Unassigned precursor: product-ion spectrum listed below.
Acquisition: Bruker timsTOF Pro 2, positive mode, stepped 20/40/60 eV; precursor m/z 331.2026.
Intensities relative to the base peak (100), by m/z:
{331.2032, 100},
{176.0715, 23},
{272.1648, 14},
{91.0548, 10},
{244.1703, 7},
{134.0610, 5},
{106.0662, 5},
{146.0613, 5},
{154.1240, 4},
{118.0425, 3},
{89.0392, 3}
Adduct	[M+H]+
Neutral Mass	330.1943
Fragments	272.1648 C17H22NO2+, 244.1703 C16H22NO+, 176.0715 C10H10NO2+, 134.0610 C8H8NO+, 91.0548 C7H7+
Formula	C19H26N2O3
Rdbe	8
Smiles	CC(=O)NCc1ccc(C(=O)N2CCC3(CCOCC3)C2C)cc1
Name	N-[(4-{1-methyl-8-oxa-2-azaspiro[4.5]decane-2-carbonyl}phenyl)methyl]acetamide
